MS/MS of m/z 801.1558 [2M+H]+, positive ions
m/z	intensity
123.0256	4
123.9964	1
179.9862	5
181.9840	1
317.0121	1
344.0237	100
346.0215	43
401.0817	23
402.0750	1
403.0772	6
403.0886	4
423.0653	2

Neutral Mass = 400.0738
Formula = C19H14ClFN4O3
Groups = amide, benzene ring, aryl fluoride, aryl chloride
Smiles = C1(NC(=O)c2cc(NC(=O)c3noc(-c4cccc(F)c4)n3)ccc2Cl)CC1
Name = N-[4-chloro-3-(cyclopropylcarbamoyl)phenyl]-5-(3-fluorophenyl)-1,2,4-oxadiazole-3-carboxamide
Instrument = Bruker timsTOF Pro 2
Collision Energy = 40 eV
Ccs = 274.5
